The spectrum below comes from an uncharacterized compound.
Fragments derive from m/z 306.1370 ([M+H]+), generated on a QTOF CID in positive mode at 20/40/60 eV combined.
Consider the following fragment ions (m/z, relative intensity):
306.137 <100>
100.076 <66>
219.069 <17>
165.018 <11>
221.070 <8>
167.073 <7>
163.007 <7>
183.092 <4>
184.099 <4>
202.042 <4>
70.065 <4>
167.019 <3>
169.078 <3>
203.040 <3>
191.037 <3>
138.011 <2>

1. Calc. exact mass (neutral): 305.1295
2. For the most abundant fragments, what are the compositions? 219.069 C12H12ClN2+; 167.073 C12H9N+; 100.076 C5H10NO+
3. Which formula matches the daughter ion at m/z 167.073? C12H9N+
4. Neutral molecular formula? C16H20ClN3O
5. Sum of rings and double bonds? 8
6. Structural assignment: N#Cc1cc(Cl)ccc1N1CCC(CN2CCOCC2)C1
